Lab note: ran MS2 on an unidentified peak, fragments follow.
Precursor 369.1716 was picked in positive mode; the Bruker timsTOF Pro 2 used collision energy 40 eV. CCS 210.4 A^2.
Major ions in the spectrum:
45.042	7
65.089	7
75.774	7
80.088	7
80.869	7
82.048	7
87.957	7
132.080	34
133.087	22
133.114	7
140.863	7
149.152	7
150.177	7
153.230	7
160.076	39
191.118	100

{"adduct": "[M+H]+", "neutral_mass": "368.1649", "precursor_ion": "C20H22FN4O2+", "formula": "C20H21FN4O2", "smiles": "CNC(=O)Cc1ccc(NC(C)c2nc(-c3ccc(C)c(F)c3)no2)cc1"}
